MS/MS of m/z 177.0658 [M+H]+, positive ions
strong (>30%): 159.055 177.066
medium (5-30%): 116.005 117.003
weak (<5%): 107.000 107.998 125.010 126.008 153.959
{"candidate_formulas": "C9H8N2O2 (-0.3 ppm), C4H9ClN6 (+4.6 ppm)", "formula": "C9H8N2O2", "precursor_ion": "C9H9N2O2+", "fragments": "159.055 C9H7N2O+", "smiles": "Cc1ccc2[nH]nc(C(=O)O)c2c1", "instrument": "Orbitrap ID-X", "collision_energy": "NCE 20"}
